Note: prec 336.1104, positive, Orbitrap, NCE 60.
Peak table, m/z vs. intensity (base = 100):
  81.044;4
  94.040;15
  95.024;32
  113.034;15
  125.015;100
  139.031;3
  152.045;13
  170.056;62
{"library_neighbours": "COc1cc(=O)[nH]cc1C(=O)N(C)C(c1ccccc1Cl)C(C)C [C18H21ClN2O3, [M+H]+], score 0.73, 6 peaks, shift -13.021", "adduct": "[M+H]+", "candidate_formulas": "C14H14FN5O4 (+0.4 ppm), C16H18ClN3O3 (-1.6 ppm), C13H21NO7S (-2.2 ppm), C15H10FN9 (-3.6 ppm); 35 CHNOPSFCl formulas within 5 ppm", "formula": "C16H18ClN3O3", "groups": "carboxylic acid; amide; benzene ring; pyrazole; aryl chloride", "smiles": "CC(C)(Cc1ccccc1Cl)NC(=O)Cn1ccc(C(=O)O)n1"}
